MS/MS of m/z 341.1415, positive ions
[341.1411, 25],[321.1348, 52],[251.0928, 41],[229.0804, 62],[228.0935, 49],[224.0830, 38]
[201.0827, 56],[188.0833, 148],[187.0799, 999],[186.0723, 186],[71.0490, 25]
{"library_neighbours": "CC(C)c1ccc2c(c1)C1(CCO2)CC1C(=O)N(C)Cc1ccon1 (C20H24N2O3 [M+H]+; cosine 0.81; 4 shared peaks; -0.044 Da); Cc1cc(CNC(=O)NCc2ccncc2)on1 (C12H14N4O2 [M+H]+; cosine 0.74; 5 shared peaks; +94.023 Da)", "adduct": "[M+H]+", "candidate_formulas": "C12H22ClF5N2O (+0.4 ppm), C12H25ClN4O3S (+1.9 ppm), C18H17FN4O2 (+2.0 ppm), C14H25FO6S (-4.0 ppm), C18H26ClO2P (-4.9 ppm); 63 CHNOPSFCl formulas within 10 ppm", "formula": "C18H17FN4O2", "smiles": "Fc1cc(-c2ccncc2)ccc1CNc1nnc(C2CCCO2)o1", "name": "N-{[2-fluoro-4-(pyridin-4-yl)phenyl]methyl}-5-(oxolan-2-yl)-1,3,4-oxadiazol-2-amine", "instrument": "Bruker timsTOF Pro 2", "collision_energy": "40 eV", "ccs": "194.8"}
